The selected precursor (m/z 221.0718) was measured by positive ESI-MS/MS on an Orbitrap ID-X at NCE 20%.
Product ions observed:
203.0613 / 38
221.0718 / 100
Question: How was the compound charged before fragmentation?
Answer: [M+H]+
Question: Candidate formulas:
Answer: C11H9FN2O2 (-1.3 ppm), C14H8N2O (+3.9 ppm), C13H13ClO (-4.4 ppm); 6 CHNOPSFCl formulas within 5 ppm
Question: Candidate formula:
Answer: C11H9FN2O2
Question: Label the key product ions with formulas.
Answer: 203.0613 C11H8FN2O+
Question: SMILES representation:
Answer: Cc1cn(-c2ccc(F)cc2)nc1C(=O)O
Question: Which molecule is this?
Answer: 1-(4-fluorophenyl)-4-methyl-1H-pyrazole-3-carboxylic acid
